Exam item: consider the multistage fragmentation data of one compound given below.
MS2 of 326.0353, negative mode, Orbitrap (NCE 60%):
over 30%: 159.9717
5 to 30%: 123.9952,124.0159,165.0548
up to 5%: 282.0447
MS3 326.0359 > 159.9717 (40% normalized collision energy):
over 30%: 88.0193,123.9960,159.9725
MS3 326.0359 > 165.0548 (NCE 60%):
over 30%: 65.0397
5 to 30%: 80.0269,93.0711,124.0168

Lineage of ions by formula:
C15H14Cl2NO3- -(C9H10O3)-> C6H4Cl2N-
C15H14Cl2NO3- -(C6H5Cl2N)-> C9H9O3-
adduct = [M-H]-
formula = C15H15Cl2NO3
smiles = O=C(O)C1C2CCC(C2)C1C(=O)Nc1ccc(Cl)c(Cl)c1
